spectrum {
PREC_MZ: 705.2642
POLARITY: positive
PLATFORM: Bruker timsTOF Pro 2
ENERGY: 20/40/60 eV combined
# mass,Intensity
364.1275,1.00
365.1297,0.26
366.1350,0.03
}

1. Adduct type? [2M+Na]+
2. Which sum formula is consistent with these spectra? C18H19N3O4
3. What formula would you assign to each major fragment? 364.1275 C18H19N3NaO4+
